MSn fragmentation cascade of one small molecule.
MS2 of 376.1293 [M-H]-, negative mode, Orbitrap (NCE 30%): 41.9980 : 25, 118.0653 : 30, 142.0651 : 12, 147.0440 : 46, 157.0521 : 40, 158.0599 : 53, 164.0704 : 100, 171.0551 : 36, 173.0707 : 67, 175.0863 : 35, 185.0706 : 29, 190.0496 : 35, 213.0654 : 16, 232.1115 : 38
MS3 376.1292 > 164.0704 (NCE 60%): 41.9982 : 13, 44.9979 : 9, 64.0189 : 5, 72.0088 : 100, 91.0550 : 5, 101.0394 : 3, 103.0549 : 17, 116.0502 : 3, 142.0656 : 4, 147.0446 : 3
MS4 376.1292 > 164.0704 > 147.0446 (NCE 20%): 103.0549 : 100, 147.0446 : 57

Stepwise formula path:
C21H18N3O4- -(C12H8N2O2)-> C9H10NO2- -(H3N)-> C9H7O2-
Empirical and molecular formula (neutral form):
C21H19N3O4
Deduced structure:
O=C(Cn1nc(-c2ccccc2)ccc1=O)NC(Cc1ccccc1)C(=O)O
